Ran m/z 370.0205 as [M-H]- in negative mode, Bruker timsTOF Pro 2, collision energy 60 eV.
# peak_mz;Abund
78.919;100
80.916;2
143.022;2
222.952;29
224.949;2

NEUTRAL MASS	371.0269
FORMULA	C17H14BrN3O2
SMILES	O=C(Cn1cnc2ccc(Br)cc2c1=O)Nc1ccccc1C
